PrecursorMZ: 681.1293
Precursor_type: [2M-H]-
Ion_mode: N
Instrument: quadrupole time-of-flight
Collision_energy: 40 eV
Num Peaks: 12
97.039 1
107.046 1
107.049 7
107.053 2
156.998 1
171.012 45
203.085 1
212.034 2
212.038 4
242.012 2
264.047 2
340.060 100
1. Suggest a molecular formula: C13H15N3O6S
2. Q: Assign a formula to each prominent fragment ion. 212.038 C9H10NO3S-, 171.012 C7H7O3S-, 107.049 C7H7O-
3. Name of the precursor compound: 3-methoxy-4-{[2-(3-methyl-1,2,4-oxadiazol-5-yl)ethyl]sulfamoyl}benzoic acid
4. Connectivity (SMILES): COc1cc(C(=O)O)ccc1S(=O)(=O)NCCc1nc(C)no1
